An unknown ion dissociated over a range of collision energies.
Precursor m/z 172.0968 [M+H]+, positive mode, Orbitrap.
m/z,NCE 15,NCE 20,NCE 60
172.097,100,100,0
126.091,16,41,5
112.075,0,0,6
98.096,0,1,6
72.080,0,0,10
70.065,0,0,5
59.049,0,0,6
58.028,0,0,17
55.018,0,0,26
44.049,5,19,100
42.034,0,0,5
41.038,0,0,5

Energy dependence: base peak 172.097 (C8H14NO3+) at low CE -> 44.049 (C2H6N+) at high CE.
1. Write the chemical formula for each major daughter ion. 126.091 C7H12NO+; 72.080 C4H10N+; 58.028 C2H4NO+; 55.018 C3H3O+; 44.049 C2H6N+
2. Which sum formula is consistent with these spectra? C8H13NO3
3. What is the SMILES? N1(C)CC(C)(C(=O)O)CCC1=O
4. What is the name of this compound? 1,3-Dimethyl-6-oxopiperidine-3-carboxylic acid
